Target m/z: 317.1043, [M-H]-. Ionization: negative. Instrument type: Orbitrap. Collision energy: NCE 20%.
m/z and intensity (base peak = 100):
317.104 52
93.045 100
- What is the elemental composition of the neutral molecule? C18H14N4O2
- Elemental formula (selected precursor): C18H13N4O2-
- Connectivity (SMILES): O=C(Nc1ccccc1C(=O)Nc1ccccn1)c1cccnc1
